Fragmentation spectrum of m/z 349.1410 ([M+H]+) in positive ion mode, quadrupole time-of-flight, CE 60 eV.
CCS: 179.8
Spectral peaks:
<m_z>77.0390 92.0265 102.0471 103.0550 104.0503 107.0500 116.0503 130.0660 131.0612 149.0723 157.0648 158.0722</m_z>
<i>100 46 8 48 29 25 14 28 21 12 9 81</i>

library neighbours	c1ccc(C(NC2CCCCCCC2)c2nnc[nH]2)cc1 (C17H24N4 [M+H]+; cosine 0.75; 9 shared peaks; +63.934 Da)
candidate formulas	C20H19F3O2 (0.0 ppm), C18H16N6O2 (+0.7 ppm), C16H29O2PS2 (-2.7 ppm), C12H27Cl2FN4S (+5.7 ppm); 82 CHNOPSFCl formulas within 10 ppm
formula	C18H16N6O2
fragments	158.0722 C9H8N3+; 104.0503 C7H6N+; 77.0390 C6H5+
smiles	COc1cccc(-c2noc(NCc3cccc(-c4nnc[nH]4)c3)n2)c1
